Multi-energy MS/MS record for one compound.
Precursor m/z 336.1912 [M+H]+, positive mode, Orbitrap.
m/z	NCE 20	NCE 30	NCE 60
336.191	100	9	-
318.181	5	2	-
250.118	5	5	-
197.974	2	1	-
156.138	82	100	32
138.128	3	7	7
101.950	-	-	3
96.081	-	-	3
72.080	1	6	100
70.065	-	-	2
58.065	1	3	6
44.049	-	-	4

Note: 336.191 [C17H26N3O4+] is the top peak at low CE, replaced by 72.080 [C4H10N+] once the energy is high.
{"fragments": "156.138 C9H18NO+, 72.080 C4H10N+", "formula": "C17H25N3O4", "smiles": "Cc1c(NC(=O)C(C)N2CCCC(C(C)O)C2)cccc1[N+](=O)[O-]"}
